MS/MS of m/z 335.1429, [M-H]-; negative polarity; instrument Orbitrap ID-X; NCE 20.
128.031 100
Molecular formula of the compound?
C15H18F2N6O
Q: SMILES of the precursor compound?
CN(C)c1ncc(NC(=O)Nc2cc(F)cc(F)c2)c(N(C)C)n1
